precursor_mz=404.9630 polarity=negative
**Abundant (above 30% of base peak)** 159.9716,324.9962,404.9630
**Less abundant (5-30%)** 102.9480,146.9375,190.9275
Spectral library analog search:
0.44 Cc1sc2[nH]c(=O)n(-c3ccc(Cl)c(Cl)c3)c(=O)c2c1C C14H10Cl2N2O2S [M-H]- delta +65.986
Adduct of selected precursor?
[M+Cl]-
What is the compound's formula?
C15H12Cl2N2O3S
Can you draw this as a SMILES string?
O=C(NCC1CN(c2ccc(Cl)c(Cl)c2)C(=O)O1)c1cccs1
MS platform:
Orbitrap ID-X
CE:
NCE 15/20/60 merged
